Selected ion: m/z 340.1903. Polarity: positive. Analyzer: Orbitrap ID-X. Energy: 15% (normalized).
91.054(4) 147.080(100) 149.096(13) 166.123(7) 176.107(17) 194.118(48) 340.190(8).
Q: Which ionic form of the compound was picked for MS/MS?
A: [M+H]+
Q: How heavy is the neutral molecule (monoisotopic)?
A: 339.1834
Q: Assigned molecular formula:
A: C21H25NO3
Q: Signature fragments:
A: 91.054 = benzyl/tropylium
Q: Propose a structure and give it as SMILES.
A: CC(O)(CCc1ccccc1)C(=O)NC1CCCOc2ccccc21
